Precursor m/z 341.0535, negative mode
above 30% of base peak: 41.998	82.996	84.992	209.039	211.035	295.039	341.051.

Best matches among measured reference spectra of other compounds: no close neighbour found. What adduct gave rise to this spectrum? [M+Cl]-. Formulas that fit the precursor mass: C9H14F4N2O5 (+0.7 ppm), C15H15FN2O2S (+0.9 ppm), C8H15FN8S2 (-1.4 ppm), C14H17ClF2O3 (+2.2 ppm), C7H19FN4O4S2 (+3.0 ppm); 28 CHNOPSFCl formulas within 5 ppm. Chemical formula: C15H15FN2O2S. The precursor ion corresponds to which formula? C15H15ClFN2O2S-. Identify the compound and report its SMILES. O=C(NCCCNC(=O)c1ccccc1F)c1cccs1. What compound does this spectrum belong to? N-(3-{[(2-fluorophenyl)carbonyl]amino}propyl)thiophene-2-carboxamide. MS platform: Orbitrap ID-X, MSn scans merged into one pseudo-MS2. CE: merged NCE 15/20/40/60.
